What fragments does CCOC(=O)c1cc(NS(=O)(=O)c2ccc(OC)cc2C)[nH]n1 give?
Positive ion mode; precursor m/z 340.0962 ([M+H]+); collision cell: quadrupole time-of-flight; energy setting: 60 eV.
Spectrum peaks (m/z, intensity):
108.0582 : 100.0
91.0555 : 59.1
81.0333 : 48.3
121.0656 : 43.0
122.0731 : 35.1
109.0118 : 27.9
78.0474 : 22.5
109.0281 : 22.4
77.0397 : 19.2
126.0144 : 15.3
107.0501 : 12.2
79.0555 : 7.0
137.0603 : 7.0
141.0371 : 5.6
93.0719 : 5.3
106.0423 : 4.5
